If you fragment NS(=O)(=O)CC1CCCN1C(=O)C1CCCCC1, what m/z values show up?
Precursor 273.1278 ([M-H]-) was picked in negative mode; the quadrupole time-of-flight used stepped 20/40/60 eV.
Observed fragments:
mz: 63.964 78.974 79.982 93.998 163.055 273.129
relative abundance: 5.5 28.2 19.4 32.1 80.8 100.0
assignment: [O2S-] [HNO2S-] [H2NO2S-] [CH4NO2S-] [C5H11N2O2S-] [C12H21N2O3S-]
Collision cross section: 165.4
